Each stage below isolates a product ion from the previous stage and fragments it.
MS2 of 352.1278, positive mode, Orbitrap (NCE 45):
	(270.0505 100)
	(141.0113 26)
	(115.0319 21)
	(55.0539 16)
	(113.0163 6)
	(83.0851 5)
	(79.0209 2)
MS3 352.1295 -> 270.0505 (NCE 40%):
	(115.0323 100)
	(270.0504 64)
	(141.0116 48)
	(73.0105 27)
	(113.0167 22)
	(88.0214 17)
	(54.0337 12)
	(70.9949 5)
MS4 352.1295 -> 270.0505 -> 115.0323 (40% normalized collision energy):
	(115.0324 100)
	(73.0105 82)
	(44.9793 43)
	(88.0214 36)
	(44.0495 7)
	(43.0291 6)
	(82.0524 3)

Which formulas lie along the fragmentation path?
C17H20F2N3OS+ -(C6H10)-> C11H10F2N3OS+ -(C7H3F2NO)-> C4H7N2S+
Which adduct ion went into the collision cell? [M+H]+
From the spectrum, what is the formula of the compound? C17H19F2N3OS
Structure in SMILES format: Cc1nc(NC2CCCCC2)sc1C(=O)Nc1ccc(F)cc1F
